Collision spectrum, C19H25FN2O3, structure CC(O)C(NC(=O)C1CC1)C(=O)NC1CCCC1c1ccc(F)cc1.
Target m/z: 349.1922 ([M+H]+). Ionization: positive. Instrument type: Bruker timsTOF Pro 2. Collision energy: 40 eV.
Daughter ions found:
mz,intensity,formula
69.034,7,C4H5O+
74.060,10,C3H8NO+
109.045,87,C7H6F+
124.076,12,
142.087,33,C7H12NO2+
152.072,5,
163.093,100,C11H12F+
180.119,11,C11H15FN+
206.134,2,C13H17FN+
Ion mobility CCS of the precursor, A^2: 177.3
